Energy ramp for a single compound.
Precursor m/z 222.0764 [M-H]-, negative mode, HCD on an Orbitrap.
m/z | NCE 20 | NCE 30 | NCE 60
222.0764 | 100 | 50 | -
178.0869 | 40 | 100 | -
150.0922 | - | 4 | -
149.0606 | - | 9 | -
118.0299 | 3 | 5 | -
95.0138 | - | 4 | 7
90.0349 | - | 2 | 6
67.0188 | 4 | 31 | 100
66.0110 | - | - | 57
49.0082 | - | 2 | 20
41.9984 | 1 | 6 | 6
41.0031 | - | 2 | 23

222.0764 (C11H12NO4-) is most intense at low collision energy but is overtaken by 67.0188 (C4H3O-) at high collision energy.
Which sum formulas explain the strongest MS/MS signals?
178.0869 C10H12NO2-, 67.0188 C4H3O-, 66.0110 C4H2O-, 49.0082 C4H-, 41.0031 C2HO-
Formula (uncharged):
C11H13NO4
Structure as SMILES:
c1coc(C(=O)N2CCC(C(=O)O)CC2)c1
